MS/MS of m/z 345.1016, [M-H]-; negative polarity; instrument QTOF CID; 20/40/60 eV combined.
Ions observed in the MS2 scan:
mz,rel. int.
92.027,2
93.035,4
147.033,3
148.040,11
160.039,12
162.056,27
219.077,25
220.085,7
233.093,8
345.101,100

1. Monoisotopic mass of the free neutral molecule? 346.1084
2. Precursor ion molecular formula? C18H18ClN2O3-
3. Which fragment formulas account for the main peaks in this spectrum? 219.077 C11H11N2O3-, 162.056 C9H8NO2-, 160.039 C9H6NO2-
4. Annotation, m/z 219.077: C11H11N2O3-
5. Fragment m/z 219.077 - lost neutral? C7H7Cl
6. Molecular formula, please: C18H19ClN2O3
7. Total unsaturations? 10
8. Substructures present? amide; alcohol; secondary amine; benzene ring; pyrrolidine; aryl chloride
9. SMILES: O=C(NC1CNCC1O)c1cccc(OCc2cccc(Cl)c2)c1
10. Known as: rac-3-[(3-chlorophenyl)methoxy]-N-[(3R,4S)-4-hydroxypyrrolidin-3-yl]benzamide
